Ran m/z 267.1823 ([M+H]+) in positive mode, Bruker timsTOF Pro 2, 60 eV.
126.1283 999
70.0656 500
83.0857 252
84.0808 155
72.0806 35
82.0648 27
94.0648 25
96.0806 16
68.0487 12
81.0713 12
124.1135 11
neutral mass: 266.1743
formula: C13H22N4O2
fragments: 126.1283 C8H16N+, 83.0857 C6H11+, 70.0656 C4H8N+
diagnostic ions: 70.0656 = pyrrolinium (proline/pyrrolidine immonium)
smiles: Cc1nc(CNC(=O)C(C)N2C(C)CCC2C)no1
